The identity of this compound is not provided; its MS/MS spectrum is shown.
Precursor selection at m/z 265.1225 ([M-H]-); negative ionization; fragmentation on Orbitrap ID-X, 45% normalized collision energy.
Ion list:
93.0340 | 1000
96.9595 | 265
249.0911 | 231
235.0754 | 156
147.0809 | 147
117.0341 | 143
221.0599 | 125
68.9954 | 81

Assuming [M-H]-, subtracting the adduct gives 265.1225 + 1.0073 = 266.1298 Da for the neutral.
Filtering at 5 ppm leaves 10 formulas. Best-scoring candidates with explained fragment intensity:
C8H16F2N6O2 -1.9 ppm, 77%
C18H18O2 -3.4 ppm, 84%
C9H20FN4O2P -3.8 ppm, 77%
Best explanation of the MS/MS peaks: C18H18O2 (-3.4 ppm, RDBE 10).
Consistent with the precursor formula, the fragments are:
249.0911 C17H13O2-, loss of CH4
235.0754 C16H11O2-, loss of C2H6
117.0341 C8H5O-, loss of C10H12O
93.0340 C6H5O-, loss of C12H12O
Assign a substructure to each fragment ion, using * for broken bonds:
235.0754 *C=C(C(=C*)c1ccc(O)cc1)c1ccc(O)cc1
Hit: dienestrol, C18H18O2, CC=C(C(=CC)c1ccc(O)cc1)c1ccc(O)cc1
What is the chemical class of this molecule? Stilbenes
